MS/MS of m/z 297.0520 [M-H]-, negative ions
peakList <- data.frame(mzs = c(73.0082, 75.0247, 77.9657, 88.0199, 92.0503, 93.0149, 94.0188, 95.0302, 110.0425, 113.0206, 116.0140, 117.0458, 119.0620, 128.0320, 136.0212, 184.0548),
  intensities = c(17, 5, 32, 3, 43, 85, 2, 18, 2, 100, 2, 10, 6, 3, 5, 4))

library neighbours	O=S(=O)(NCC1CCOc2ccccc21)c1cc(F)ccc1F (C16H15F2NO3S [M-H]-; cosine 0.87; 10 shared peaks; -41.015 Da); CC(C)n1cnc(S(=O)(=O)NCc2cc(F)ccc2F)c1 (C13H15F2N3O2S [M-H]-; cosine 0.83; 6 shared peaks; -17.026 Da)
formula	C13H12F2N2O2S
fragments	113.0206 C6H3F2-; 93.0149 C6H2F-; 92.0503 C6H6N-
groups	sulfonamide; benzene ring; pyridine; aryl fluoride
name	2,3-difluoro-N-[2-(pyridin-3-yl)ethyl]benzene-1-sulfonamide
smiles	S(=O)(=O)(NCCc1cccnc1)c1cccc(F)c1F
instrument	Bruker timsTOF Pro 2
collision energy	60 eV
ccs	162.4
